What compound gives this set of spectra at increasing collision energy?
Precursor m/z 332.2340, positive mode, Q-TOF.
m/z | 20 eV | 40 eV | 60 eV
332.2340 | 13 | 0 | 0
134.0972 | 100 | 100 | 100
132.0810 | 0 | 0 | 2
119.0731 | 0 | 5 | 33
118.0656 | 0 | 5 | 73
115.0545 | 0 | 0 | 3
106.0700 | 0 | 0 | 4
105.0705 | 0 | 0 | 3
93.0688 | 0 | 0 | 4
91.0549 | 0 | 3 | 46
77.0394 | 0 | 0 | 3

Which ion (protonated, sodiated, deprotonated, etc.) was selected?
[M+H]+
Main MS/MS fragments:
134.0972 C9H12N+, 119.0731 C8H9N+, 118.0656 C8H8N+, 91.0549 C7H7+
Formula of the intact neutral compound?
C19H29N3O2
Enter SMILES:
c1(CN2CCCCC2C(=O)N2CCOCC2)ccccc1N(C)C
Annotated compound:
N,N-dimethyl-2-{[2-(morpholine-4-carbonyl)piperidin-1-yl]methyl}aniline
